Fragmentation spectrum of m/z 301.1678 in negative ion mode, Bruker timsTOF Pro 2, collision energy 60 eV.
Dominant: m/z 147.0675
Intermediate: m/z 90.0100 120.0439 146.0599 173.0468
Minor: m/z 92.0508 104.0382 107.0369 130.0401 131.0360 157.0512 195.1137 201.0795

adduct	[M-H]-
formula	C16H22N4O2
smiles	CCC(OC1CCCC1)C(=O)Nc1[nH]nc(C2CC2)c1C#N
